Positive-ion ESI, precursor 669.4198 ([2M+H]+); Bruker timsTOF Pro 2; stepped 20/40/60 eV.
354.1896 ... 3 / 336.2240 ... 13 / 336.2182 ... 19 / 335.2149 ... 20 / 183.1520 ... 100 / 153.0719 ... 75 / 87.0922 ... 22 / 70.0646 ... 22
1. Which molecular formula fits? C19H27FN2O2
2. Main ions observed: 87.0922 C4H11N2+, 70.0646 C4H8N+
3. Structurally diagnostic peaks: 70.0646 = pyrrolinium (proline/pyrrolidine immonium)
4. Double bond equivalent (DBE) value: 7
5. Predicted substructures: amide; methoxy; secondary amine; benzene ring; pyrrolidine; aryl fluoride
6. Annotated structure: COc1cc(C(C)NC2CCN(C(=O)C3CCCC3)C2)ccc1F
